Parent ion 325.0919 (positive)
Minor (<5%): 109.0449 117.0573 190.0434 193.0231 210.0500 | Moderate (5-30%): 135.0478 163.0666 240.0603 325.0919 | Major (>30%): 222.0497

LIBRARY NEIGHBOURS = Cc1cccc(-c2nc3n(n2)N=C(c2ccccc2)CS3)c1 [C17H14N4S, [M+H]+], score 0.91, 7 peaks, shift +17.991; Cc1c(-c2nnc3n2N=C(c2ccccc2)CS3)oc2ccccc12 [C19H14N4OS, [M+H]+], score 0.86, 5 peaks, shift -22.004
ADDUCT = [M+H]+
FORMULA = C17H13FN4S
FRAGMENTS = 222.0497 C10H9FN3S+; 193.0231 C9H6FN2S+; 109.0449 C7H6F+
DIAGNOSTIC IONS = 109.0449 = fluorobenzyl
SMILES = Fc1ccc(Cc2nc3n(n2)N=C(c2ccccc2)CS3)cc1
NAME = 2-(4-fluorobenzyl)-6-phenyl-7H-[1,2,4]triazolo[5,1-b][1,3,4]thiadiazine
INSTRUMENT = Orbitrap ID-X
COLLISION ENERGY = NCE 30
